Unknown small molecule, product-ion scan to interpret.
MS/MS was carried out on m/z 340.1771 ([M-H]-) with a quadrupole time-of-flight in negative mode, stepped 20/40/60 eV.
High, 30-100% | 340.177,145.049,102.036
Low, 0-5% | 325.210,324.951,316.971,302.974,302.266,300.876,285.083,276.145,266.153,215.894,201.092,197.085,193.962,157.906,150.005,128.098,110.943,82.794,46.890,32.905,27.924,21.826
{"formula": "C18H23N5O2", "groups": "amide; benzene ring", "smiles": "O=C(Cn1nnnc1-c1ccccc1)NCC1CCOC2(CCC2)C1"}
